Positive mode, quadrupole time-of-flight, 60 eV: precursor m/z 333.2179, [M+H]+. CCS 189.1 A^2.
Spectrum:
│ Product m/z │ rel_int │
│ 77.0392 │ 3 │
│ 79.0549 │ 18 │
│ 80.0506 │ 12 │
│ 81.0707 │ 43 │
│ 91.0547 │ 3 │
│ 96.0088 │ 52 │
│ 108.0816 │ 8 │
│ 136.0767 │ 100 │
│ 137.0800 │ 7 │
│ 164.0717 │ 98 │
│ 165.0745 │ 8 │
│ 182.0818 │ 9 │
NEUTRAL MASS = 332.2100
PRECURSOR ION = C19H29N2O3+
FRAGMENTS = 164.0717 C9H10NO2+, 136.0767 C8H10NO+, 96.0088 C4H2NO2+
FORMULA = C19H28N2O3
RDBE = 7
GROUPS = amide; piperidine
SMILES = O=C(c1coc(C2CCCC2)n1)N1CCC(OC2CCCC2)CC1
